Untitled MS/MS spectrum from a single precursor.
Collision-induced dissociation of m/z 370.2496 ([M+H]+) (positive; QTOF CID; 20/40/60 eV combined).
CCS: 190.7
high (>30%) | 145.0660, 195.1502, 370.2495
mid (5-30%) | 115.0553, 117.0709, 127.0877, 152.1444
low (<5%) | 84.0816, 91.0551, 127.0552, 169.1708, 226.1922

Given [M+H]+, one obtains M = 370.2496 - 1.0073 = 369.2423 Da.
Q: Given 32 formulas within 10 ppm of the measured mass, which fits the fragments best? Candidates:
C13H33FN7O2P +1.6 ppm, 64%
C22H31N3O2 +1.9 ppm, 100%
C17H32ClN7 +4.2 ppm, 88%
C15H28FN9O +6.1 ppm, 98%
C18H27N9 +9.2 ppm, 55%
Result: C22H31N3O2 (+1.9 ppm, RDBE 9). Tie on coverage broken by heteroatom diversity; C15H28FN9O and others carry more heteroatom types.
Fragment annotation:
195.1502 C11H19N2O+, loss of C11H13NO
152.1444 C10H18N+, loss of C12H14N2O2
145.0660 C10H9O+, loss of C12H23N3O
127.0877 C6H11N2O+, loss of C16H21NO
117.0709 C9H9+, loss of C13H23N3O2
115.0553 C9H7+, loss of C13H25N3O2
91.0551 C7H7+, loss of C15H25N3O2
84.0816 C5H10N+, loss of C17H22N2O2; tetrahydropyridinium (piperidine type)
The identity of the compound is CC(c1cc2ccccc2o1)N(C)C(=O)NC1CCN(C2CCCC2)CC1, formula C22H31N3O2.
